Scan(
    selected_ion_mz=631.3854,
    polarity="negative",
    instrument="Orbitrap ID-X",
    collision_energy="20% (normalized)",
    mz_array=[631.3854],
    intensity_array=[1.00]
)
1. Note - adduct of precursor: [M-H]-
2. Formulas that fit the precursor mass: C36H56O9 (+0.4 ppm), C25H59Cl2N10O2P (-1.6 ppm), C31H57ClN4O7 (+1.7 ppm), C33H48N10O3 (+2.5 ppm), C30H54F2N6O4S (+5.0 ppm); 152 CHNOPSFCl formulas within 5 ppm
3. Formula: C36H56O9
